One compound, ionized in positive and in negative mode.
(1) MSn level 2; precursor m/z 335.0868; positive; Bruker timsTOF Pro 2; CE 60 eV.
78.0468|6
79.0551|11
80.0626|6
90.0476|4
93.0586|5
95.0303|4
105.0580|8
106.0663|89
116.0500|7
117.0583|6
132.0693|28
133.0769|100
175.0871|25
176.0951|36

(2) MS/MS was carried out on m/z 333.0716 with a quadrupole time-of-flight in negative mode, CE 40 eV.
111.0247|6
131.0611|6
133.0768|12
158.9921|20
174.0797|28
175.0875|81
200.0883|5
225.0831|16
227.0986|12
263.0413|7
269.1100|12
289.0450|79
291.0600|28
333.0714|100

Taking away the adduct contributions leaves 334.0795 from 335.0868 as [M+H]+, 334.0789 from 333.0716 as [M-H]-.
Formula	C16H15FN2O3S
Fragments	from the [M+H]+ precursor, 175.0871 C10H11N2O+; 116.0500 C8H6N+; 95.0303 C6H4F+; 78.0468 C6H6+
Smiles	CC(=O)N1Cc2ccc(NS(=O)(=O)c3ccc(F)cc3)cc2C1
Name	N-(2-acetyl-2,3-dihydro-1H-isoindol-5-yl)-4-fluorobenzene-1-sulfonamide
